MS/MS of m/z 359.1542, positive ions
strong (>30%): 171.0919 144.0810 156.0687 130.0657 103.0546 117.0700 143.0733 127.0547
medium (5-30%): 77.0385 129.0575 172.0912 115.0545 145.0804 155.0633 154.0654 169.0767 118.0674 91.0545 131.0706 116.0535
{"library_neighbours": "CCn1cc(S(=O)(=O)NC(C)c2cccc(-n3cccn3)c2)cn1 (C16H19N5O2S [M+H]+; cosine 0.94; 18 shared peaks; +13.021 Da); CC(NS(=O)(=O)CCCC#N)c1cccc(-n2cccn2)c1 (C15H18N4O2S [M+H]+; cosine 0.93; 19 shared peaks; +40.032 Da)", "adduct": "[M+H]+", "formula": "C18H22N4O2S", "diagnostic_ions": "91.0545 = benzyl/tropylium, 77.0385 = phenyl", "smiles": "CC(NS(=O)(=O)CC1(C#N)CCCC1)c1cccc(-n2cccn2)c1", "instrument": "Bruker timsTOF Pro 2", "collision_energy": "60 eV", "ccs": "180.0"}
